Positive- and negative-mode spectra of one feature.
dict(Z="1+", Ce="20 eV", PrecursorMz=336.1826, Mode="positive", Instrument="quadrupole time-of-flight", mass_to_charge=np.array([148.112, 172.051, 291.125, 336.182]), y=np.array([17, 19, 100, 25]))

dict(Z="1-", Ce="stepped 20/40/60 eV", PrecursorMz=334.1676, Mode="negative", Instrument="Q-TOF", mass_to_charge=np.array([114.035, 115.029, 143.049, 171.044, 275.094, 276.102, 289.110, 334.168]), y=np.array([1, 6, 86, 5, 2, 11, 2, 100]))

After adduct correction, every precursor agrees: 335.1753 from 336.1826 as [M+H]+; 335.1749 from 334.1676 as [M-H]-.
Q: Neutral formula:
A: C19H21N5O
Q: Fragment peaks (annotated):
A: from the [M+H]+ precursor, 291.125 C17H15N4O+, 172.051 C9H6N3O+, 148.112 C10H14N+
Q: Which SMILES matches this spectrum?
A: n1cnc(-c2ccc(C(=O)NC(CN(C)C)c3ccccc3)cc2)[nH]1
